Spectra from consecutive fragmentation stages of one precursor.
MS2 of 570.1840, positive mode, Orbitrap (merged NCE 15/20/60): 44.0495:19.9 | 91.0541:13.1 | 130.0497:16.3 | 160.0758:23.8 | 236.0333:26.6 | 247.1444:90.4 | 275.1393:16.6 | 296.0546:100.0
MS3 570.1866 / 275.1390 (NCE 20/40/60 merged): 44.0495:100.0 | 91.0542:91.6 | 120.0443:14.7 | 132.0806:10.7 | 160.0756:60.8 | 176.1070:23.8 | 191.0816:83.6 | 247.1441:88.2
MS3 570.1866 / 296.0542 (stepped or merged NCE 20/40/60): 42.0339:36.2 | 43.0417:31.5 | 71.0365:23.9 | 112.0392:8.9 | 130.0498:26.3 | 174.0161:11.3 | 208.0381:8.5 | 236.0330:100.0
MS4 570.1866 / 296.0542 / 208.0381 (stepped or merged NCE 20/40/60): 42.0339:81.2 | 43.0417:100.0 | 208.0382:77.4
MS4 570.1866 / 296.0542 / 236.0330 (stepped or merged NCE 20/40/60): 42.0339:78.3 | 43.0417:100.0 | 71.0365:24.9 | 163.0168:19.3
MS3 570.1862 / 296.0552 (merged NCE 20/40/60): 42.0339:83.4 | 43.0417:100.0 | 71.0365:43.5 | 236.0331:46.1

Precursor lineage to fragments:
C26H28F4N3O7+, minus C11H9F4NO4 gives C15H19N2O3+
C26H28F4N3O7+, minus C15H18N2O3 gives C11H10F4NO4+, minus C3H4O3 gives C8H6F4NO+
C26H28F4N3O7+, minus C15H18N2O3 gives C11H10F4NO4+, minus C2H4O2 gives C9H6F4NO2+
{"adduct": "[M+H]+", "formula": "C26H27F4N3O7", "smiles": "C(=O)(NC(CC(=O)O)C(=O)COc1c(F)c(F)cc(F)c1F)C(C)NC(=O)C(=O)Nc1ccccc1C(C)(C)C", "name": "Emricasan"}
